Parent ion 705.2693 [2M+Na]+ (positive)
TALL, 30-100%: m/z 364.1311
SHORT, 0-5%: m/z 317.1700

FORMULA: C15H23N3O4S
INSTRUMENT: Bruker timsTOF Pro 2
COLLISION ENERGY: 40 eV
CCS: 257.3
